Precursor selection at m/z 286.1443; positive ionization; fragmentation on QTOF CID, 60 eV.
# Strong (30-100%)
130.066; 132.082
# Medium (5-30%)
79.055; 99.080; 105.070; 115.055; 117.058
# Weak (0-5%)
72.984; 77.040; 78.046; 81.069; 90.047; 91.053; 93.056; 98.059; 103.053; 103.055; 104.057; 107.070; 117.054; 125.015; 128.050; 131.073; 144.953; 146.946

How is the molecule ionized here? [M+H-NH3]+
Mass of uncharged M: 302.1630
Elemental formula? C17H22N2O3
Q: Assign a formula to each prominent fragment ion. 132.082 C9H10N+; 130.066 C9H8N+; 115.055 C9H7+
Structure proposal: C1c2ccccc2CN(C(=O)C2OC(C)CC2C)C1C(N)=O
